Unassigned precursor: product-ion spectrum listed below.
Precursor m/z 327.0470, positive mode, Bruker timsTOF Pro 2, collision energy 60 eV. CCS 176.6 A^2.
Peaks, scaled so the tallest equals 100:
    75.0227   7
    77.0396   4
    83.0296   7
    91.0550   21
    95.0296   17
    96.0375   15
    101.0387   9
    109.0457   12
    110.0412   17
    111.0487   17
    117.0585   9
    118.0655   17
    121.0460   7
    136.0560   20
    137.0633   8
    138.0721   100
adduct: [M+H]+
formula: C15H13Cl2FN2O
smiles: CC(Nc1ccc(F)cc1)C(=O)Nc1ccc(Cl)cc1Cl
